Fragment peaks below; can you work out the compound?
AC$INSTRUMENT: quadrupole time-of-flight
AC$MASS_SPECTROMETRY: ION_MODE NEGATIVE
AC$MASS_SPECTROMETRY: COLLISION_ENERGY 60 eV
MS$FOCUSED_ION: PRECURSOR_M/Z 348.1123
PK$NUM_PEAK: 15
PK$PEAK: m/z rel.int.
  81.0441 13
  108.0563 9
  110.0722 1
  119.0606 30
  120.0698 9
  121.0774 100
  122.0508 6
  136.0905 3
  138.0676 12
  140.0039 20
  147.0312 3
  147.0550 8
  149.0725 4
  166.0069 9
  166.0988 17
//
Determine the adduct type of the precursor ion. [M-H]-
Molecular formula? C17H20ClN3O3
Connectivity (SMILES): COc1cccc(Cl)c1CC(=O)NC1(c2nc(C)c[nH]2)CCOC1
